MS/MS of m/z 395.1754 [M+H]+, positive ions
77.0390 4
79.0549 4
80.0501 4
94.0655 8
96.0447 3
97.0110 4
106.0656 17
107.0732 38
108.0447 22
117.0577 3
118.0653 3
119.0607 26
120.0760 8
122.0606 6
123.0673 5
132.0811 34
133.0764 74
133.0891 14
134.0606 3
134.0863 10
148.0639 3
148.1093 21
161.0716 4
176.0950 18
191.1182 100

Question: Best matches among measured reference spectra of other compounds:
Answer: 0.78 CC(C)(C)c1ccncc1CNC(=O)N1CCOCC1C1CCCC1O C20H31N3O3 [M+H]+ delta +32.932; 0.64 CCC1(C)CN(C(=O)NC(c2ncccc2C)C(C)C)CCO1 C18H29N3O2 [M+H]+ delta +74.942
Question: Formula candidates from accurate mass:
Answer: C18H26N4O4S (+1.6 ppm), C21H23ClN6 (+2.2 ppm), C17H28ClF5O2 (-4.3 ppm), C11H20F6N8O (+4.3 ppm); 108 CHNOPSFCl formulas within 10 ppm
Question: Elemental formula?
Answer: C18H26N4O4S
Question: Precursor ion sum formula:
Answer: C18H27N4O4S+
Question: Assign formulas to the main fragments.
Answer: 191.1182 C11H15N2O+; 132.0811 C9H10N+; 107.0732 C7H9N+
Question: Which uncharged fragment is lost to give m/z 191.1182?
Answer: C7H12N2O3S
Question: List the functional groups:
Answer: amide, sulfone, urea, pyridine
Question: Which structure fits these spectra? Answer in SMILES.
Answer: CC(C)(C)c1ccncc1CNC(=O)N1CC2(C1)C(C(N)=O)CCS2(=O)=O
Question: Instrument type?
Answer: Bruker timsTOF Pro 2
Question: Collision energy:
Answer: 60 eV
Question: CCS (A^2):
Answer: 190.0
